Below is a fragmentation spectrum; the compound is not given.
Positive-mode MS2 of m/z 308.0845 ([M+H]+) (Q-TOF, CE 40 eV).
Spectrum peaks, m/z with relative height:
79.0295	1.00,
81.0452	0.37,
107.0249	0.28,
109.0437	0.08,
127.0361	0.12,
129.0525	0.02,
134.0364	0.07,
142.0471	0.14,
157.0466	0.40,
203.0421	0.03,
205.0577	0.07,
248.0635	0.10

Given [M+H]+, one obtains M = 308.0845 - 1.0073 = 307.0772 Da.
Neutral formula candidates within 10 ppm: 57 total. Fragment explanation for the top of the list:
C9H17N5O3S2 -0.2 ppm, 100%
C14H11F2N3O3 +1.2 ppm, 100%
C9H12ClF2N7O +4.0 ppm, 100%
C8H12F2N7O2P +4.6 ppm, 100%
C11H18ClN3O3S +4.8 ppm, 100%
Product-ion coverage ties C14H11F2N3O3 with C9H17N5O3S2; formula assigned as C14H11F2N3O3 (+1.2 ppm, RDBE 10).
Product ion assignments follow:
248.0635 C12H8F2N3O+, loss of C2H4O2
157.0466 C8H7F2O+, loss of C6H5N3O2
142.0471 C7H6F2N+, loss of C7H6N2O3
127.0361 C7H5F2+, loss of C7H7N3O3
109.0437 C7H6F+, loss of C7H6FN3O3; fluorobenzyl
81.0452 C4H5N2+, loss of C10H7F2NO3
79.0295 C4H3N2+, loss of C10H9F2NO3
Annotation: c1cncc(C(=O)NC(C(=O)OC)c2cc(F)ccc2F)n1, C14H11F2N3O3
